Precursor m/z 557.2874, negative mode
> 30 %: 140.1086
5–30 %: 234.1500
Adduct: [2M-H]-
Formula: C15H21NO4
Smiles: Cc1cc(CNC(=O)C2CCCC2(C)C)oc1C(=O)O
Instrument: Bruker timsTOF Pro 2
Collision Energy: 60 eV
Ccs: 237.9
